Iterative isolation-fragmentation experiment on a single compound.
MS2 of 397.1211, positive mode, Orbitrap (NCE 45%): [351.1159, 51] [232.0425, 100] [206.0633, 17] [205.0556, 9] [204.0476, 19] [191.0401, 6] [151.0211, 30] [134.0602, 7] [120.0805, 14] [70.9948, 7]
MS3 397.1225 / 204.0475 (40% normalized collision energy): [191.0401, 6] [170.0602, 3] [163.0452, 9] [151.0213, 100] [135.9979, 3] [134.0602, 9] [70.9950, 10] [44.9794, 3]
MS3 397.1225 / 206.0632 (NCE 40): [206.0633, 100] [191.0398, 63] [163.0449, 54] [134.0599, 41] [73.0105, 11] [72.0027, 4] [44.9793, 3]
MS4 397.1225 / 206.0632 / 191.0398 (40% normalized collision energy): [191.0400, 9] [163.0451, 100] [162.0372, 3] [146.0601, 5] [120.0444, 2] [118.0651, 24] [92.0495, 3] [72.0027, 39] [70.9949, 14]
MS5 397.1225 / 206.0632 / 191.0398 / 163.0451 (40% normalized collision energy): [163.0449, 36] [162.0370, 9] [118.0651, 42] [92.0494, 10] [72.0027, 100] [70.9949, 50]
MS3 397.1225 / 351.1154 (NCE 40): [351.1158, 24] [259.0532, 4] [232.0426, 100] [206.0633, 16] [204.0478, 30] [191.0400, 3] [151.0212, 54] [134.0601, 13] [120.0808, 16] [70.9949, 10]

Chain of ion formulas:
C21H21N2O4S+, minus C10H11NO3 gives C11H10NOS+
C21H21N2O4S+, minus C10H9NO3 gives C11H12NOS+, minus CH3 gives C10H9NOS+, minus CO gives C9H9NS+
C21H21N2O4S+, minus CH2O2 gives C20H19N2O2S+
ADDUCT	[M+H]+
FORMULA	C21H20N2O4S
CLASS	Amino acids, peptides, and analogues
SMILES	s1c(-c2cccc(OC)c2)nc(C)c1C(=O)NC(Cc1ccccc1)C(=O)O
NAME	EiM08-12838
